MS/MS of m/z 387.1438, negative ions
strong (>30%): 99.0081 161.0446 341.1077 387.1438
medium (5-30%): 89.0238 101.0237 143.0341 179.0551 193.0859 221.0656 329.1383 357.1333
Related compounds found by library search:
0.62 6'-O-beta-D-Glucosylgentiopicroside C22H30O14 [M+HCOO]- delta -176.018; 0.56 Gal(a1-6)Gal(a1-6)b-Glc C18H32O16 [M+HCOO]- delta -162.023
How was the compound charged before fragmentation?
[M-H]-
Neutral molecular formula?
C21H24O7
Write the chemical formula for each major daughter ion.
329.1383 C19H21O5-, 193.0859 C11H13O3-, 101.0237 C4H5O3-, 99.0081 C4H3O3-, 89.0238 C3H5O3-
Likely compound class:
Lignans, neolignans and related compounds / Furanoid lignans
Inferred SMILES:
COc1cc(CC2(O)C(=O)OCC2Cc2ccc(OC)c(OC)c2)ccc1O
What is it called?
Trachelogenin
Natural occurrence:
Ipomoea cairica, Trachelospermum axillare, among others
MS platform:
Orbitrap ID-X
Collision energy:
NCE 20%
